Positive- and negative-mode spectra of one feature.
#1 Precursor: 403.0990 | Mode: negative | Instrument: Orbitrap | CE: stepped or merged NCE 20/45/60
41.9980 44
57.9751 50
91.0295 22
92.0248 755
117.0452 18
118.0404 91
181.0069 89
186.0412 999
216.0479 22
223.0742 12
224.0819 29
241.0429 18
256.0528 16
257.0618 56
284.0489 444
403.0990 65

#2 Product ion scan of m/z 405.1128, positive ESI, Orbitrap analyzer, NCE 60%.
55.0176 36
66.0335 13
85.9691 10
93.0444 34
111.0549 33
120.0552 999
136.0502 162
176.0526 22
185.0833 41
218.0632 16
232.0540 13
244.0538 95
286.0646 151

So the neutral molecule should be 404.1063 from 403.0990 as [M-H]-, 404.1055 from 405.1128 as [M+H]+.
Formula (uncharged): C20H16N6O2S
Which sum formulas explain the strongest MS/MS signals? from the [M-H]- precursor, 284.0489 C14H10N3O2S-, 118.0404 C6H4N3-, 41.9980 CNO-
Resolved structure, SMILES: c12nccn1ccnc2C(=O)Nc1nc(-c2ccc3c(c2)CCC(=O)N3)c(C)s1
